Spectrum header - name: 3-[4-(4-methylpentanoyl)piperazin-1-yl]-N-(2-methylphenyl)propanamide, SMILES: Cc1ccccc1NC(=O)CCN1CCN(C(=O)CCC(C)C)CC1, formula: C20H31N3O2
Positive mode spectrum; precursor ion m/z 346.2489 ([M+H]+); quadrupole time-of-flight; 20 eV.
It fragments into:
197.1658 (100, C11H21N2O+), 346.2499 (76, C20H32N3O2+), 99.0924 (10, C5H11N2+), 248.1760 (6, C14H22N3O+)
CCS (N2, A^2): 198.8
